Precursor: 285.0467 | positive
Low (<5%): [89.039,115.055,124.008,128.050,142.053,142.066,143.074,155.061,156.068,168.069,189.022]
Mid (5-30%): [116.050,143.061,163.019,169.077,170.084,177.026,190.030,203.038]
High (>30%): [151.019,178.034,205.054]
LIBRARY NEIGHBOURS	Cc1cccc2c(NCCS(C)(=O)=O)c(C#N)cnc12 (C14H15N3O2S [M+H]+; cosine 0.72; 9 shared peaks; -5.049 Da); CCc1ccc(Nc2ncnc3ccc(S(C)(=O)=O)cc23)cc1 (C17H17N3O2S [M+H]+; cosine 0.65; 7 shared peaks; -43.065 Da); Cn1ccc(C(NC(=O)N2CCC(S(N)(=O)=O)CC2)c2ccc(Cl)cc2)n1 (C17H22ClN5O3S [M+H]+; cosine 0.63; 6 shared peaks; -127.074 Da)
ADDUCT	[M+H]+
NEUTRAL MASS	284.0386
CANDIDATE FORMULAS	C12H13ClN2O2S (+2.8 ppm), C8H17N2O3PS2 (-8.4 ppm), C7H11ClF2N6S (-9.9 ppm); 56 CHNOPSFCl formulas within 10 ppm
FORMULA	C12H13ClN2O2S
PRECURSOR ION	C12H14ClN2O2S+
FRAGMENTS	205.054 C11H10ClN2+; 203.038 C11H8ClN2+; 170.084 C11H10N2+; 169.077 C11H9N2+; 143.061 C9H7N2+
GROUPS	sulfone, benzene ring, pyridine, aryl chloride
SMILES	CS(=O)(=O)CCNc1ccnc2ccc(Cl)cc12
NAME	6-chloro-N-(2-methanesulfonylethyl)quinolin-4-amine
INSTRUMENT	Bruker timsTOF Pro 2
COLLISION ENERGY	60 eV
CCS	159.8
